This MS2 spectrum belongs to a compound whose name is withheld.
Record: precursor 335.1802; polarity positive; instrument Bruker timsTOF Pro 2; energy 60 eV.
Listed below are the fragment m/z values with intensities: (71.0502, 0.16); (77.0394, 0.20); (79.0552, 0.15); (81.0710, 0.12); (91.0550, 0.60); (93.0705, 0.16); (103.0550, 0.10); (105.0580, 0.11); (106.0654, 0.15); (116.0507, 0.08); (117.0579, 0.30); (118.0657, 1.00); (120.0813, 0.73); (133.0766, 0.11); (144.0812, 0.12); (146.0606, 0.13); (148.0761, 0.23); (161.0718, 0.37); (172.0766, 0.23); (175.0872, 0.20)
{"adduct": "[M+H]+", "formula": "C18H26N2O2S", "smiles": "Cc1c(NCCC2CCCO2)cccc1C(=O)N1CCSCC1"}
